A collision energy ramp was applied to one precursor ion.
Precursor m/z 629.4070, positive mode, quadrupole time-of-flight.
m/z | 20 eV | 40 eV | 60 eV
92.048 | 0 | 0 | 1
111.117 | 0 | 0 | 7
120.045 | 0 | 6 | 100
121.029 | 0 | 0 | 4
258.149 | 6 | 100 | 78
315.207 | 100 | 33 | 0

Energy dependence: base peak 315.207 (C19H27N2O2+) at low CE -> 120.045 (C7H6NO+) at high CE.
Adduct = [2M+H]+
Fragments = 315.207 C19H27N2O2+; 258.149 C16H20NO2+; 120.045 C7H6NO+
Formula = C19H26N2O2
Smiles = CC1(C)CCCC(C(=O)Nc2ccc(C(=O)NC3CC3)cc2)C1
